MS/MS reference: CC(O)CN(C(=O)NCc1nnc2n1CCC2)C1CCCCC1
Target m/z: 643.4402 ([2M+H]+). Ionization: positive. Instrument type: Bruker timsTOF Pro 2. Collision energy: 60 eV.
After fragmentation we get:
m=158.1545;h=100,
m=165.0777;h=82,
m=122.0714;h=7
